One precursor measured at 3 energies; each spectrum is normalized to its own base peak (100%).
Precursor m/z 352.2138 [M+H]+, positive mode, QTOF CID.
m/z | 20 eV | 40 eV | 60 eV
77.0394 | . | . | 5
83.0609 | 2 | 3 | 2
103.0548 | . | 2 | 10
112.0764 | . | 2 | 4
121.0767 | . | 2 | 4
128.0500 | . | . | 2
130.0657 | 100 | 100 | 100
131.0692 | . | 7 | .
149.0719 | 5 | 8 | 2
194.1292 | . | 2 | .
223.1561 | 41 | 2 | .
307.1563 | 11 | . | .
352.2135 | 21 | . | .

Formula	C20H25N5O
Smiles	CCN1C(=O)CC(CNCc2cccc3[nH]ccc23)C1c1nccn1C
